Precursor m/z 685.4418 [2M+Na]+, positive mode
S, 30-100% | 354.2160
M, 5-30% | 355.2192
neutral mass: 331.2260
formula: C19H29N3O2
precursor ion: C38H58N6NaO4+
instrument: Bruker timsTOF Pro 2
collision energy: 40 eV
ccs: 266.7
